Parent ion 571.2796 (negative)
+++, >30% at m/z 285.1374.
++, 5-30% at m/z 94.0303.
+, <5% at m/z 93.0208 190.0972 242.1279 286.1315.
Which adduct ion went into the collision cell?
[2M-H]-
Calculate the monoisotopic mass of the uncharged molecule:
286.1430
Deduce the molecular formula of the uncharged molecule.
C15H18N4O2
Elucidated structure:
Cn1nc(C2CCCC2)cc1NC(=O)c1cncc(O)c1
MS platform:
Bruker timsTOF Pro 2
CE:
60 eV
Collision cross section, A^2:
241.7
